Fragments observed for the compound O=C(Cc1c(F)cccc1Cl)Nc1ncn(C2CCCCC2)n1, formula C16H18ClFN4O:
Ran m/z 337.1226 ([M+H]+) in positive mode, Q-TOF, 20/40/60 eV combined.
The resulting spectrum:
85.0516;0.39 <C2H5N4+>,
143.0065;0.30 <C7H5ClF+>,
237.0345;0.13 <C10H7ClFN4+>,
255.0455;1.00 <C10H9ClFN4O+>,
337.1238;0.66 <C16H19ClFN4O+>
Ion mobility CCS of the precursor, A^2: 180.5
